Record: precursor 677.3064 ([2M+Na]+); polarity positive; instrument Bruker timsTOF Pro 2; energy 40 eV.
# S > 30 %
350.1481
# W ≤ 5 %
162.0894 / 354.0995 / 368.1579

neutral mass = 327.1583
formula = C18H21N3O3
fragments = 350.1481 C18H21N3NaO3+
name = 3-{1-[3-(1H-pyrazol-1-yl)benzoyl]piperidin-2-yl}propanoic acid
smiles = O=C(O)CCC1CCCCN1C(=O)c1cccc(-n2cccn2)c1
